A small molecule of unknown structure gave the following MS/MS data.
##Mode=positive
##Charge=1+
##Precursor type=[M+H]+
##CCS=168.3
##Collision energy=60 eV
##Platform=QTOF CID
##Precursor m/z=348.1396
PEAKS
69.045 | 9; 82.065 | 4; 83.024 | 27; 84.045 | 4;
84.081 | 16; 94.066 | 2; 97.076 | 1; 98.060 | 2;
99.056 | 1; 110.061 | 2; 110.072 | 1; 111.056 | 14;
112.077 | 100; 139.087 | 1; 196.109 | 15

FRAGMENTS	196.109 C9H14N3O2+; 112.077 C6H10NO+; 84.081 C5H10N+; 84.045 C4H6NO+; 83.024 C3H3N2O+; 82.065 C5H8N+; 69.045 C3H5N2+
FORMULA	C12H16F3N7O2
SMILES	Cc1noc(C2CN(Cc3nnnn3CC(F)(F)F)CC(C)O2)n1
